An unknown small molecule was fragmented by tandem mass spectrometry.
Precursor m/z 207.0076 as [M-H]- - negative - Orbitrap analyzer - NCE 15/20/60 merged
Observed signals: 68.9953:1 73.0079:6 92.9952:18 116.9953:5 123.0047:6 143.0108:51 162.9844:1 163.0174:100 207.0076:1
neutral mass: 208.0147
fragments: 163.0174 C7H3F4-, 143.0108 C7H2F3-, 123.0047 C7HF2-, 73.0079 C6H-
formula: C8H4F4O2
rdbe: 5
groups: carboxylic acid; benzene ring; trifluoromethyl; aryl fluoride
smiles: O=C(O)c1c(F)cccc1C(F)(F)F
